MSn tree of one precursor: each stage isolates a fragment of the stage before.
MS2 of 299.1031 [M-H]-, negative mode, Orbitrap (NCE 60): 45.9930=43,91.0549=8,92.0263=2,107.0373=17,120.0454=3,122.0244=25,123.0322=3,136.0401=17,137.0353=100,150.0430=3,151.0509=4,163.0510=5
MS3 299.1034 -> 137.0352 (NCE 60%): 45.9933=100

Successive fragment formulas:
C16H15N2O4- -(C10H10O2)-> C6H5N2O2-
Top-ranked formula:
C16H16N2O4
Putative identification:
NPPB
Annotated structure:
O=C(O)c1cc([N+](=O)[O-])ccc1NCCCc1ccccc1
